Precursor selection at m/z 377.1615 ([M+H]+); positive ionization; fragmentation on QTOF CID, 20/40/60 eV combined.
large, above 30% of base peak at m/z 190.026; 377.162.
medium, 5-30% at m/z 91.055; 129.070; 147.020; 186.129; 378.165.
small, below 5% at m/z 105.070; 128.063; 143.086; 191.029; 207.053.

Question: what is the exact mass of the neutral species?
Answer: 376.1535
Question: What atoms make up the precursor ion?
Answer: C21H21N4O3+
Question: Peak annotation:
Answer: 190.026 C8H4N3O3+, 186.129 C13H16N+, 147.020 C7H3N2O2+, 129.070 C10H9+, 91.055 C7H7+
Question: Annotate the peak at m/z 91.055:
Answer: C7H7+
Question: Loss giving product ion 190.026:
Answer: C13H17N
Question: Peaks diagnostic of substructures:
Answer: 91.055 = benzyl/tropylium
Question: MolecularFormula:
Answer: C21H20N4O3
Question: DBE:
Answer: 14
Question: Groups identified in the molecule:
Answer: amide; benzene ring; pyridine; piperidine; pyrrolidine; pyrimidine
Question: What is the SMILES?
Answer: O=C(c1cnc2[nH]c(=O)[nH]c(=O)c2c1)N1C2CCC1CC(c1ccccc1)C2
Question: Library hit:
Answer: 6-[(1R,3R,5S)-3-phenyl-8-azabicyclo[3.2.1]octane-8-carbonyl]-1H,2H,3H,4H-pyrido[2,3-d]pyrimidine-2,4-dione
